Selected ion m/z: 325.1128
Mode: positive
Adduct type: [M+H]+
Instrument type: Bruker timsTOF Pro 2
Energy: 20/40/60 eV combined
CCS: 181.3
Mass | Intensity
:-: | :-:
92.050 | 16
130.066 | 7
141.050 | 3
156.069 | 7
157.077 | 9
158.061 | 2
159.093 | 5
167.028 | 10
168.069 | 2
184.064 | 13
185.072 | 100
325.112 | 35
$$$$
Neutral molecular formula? C17H16N4OS
What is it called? N-(5-cyclopropyl-1,3-thiazol-2-yl)-1-[(pyridin-4-yl)methyl]-1H-pyrrole-2-carboxamide
In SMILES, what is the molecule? O=C(Nc1ncc(C2CC2)s1)c1cccn1Cc1ccncc1
